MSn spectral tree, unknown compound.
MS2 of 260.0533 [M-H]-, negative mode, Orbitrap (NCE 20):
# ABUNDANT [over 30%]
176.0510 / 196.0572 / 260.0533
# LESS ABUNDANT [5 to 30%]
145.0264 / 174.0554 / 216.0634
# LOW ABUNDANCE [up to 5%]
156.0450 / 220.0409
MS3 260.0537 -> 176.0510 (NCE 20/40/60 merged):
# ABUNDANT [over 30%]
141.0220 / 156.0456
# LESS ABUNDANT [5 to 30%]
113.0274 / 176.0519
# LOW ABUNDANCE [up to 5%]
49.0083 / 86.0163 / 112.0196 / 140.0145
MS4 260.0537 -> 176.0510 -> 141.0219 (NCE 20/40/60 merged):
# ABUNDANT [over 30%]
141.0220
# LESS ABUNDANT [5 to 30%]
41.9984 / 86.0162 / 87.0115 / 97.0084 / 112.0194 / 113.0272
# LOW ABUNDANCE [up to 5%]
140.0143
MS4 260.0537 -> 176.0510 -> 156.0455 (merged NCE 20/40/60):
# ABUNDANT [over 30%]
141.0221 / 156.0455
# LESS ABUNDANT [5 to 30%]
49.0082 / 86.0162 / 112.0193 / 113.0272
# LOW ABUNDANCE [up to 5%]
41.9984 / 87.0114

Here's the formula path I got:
C11H9F3NO3- -(CH2F2O2)-> C10H7FNO- -(CH4F)-> C9H3NO-
C11H9F3NO3- -(CH2F2O2)-> C10H7FNO- -(FH)-> C10H6NO-
Formula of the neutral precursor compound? C11H10F3NO3
Structure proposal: CN(CC(=O)O)C(=O)c1cccc(C(F)(F)F)c1
